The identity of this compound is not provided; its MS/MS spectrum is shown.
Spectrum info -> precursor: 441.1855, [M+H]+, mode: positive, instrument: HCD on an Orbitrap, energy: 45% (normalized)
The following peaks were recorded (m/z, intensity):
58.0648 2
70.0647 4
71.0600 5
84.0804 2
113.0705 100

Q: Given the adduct [M+H]+, what is the neutral mass? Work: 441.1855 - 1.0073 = 440.1782 Da.
102 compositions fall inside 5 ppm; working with C24H26ClFN4O (+0.7 ppm; RDBE 13).
Product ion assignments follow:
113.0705 C5H9N2O+, loss of C19H18ClFN2
71.0600 C3H7N2+, loss of C21H20ClFN2O
70.0647 C4H8N+, loss of C20H19ClFN3O
Matched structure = Sertindole, C24H26ClFN4O, O=C1NCCN1CCN1CCC(c2cn(-c3ccc(F)cc3)c3ccc(Cl)cc23)CC1
Compound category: Organoheterocyclic compounds > Pyrroles > Substituted pyrroles
